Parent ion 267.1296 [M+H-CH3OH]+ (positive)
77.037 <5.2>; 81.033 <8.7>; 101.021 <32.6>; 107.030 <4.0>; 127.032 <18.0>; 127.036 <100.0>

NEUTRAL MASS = 298.1493
FORMULA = C15H20F2N2O2
SMILES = CNC(=O)C1(COC)CCCN1Cc1cc(F)ccc1F
INSTRUMENT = Bruker timsTOF Pro 2
COLLISION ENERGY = 60 eV
CCS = 154.1
